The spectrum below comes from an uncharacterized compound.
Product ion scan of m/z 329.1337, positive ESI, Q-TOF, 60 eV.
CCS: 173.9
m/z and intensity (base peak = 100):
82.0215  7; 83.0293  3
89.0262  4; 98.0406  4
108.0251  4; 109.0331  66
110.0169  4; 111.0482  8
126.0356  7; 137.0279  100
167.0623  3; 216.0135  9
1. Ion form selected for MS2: [M+H]+
2. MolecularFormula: C15H21FN2O3S
3. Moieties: amide, aniline nitrogen, sulfonamide, benzene ring, piperidine, aryl fluoride
4. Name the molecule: N-[5-(2-ethylpiperidine-1-carbonyl)-2-fluorophenyl]methanesulfonamide
5. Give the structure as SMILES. S(C)(=O)(=O)Nc1cc(C(=O)N2CCCCC2CC)ccc1F
